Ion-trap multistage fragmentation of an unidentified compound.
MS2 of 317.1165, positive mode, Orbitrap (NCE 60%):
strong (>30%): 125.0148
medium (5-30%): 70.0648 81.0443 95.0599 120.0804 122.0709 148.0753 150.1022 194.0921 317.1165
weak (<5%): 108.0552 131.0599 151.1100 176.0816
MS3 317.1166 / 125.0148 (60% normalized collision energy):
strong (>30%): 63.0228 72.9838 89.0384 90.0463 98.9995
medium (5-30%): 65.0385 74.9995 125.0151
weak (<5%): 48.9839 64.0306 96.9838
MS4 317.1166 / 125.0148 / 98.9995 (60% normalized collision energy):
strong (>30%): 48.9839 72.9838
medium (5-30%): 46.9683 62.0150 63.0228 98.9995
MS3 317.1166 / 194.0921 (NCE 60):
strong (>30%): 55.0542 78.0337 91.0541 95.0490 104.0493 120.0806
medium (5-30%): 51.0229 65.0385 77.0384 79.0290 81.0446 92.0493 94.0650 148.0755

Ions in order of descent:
C16H18ClN4O+, minus C9H12N4O gives C7H6Cl+, minus C2H2 gives C5H4Cl+
Identify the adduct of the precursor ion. [M+H]+
Give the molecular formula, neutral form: C16H17ClN4O
Proposed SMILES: O=C(NCc1ccccc1Cl)c1ccc(N2CCCC2)nn1
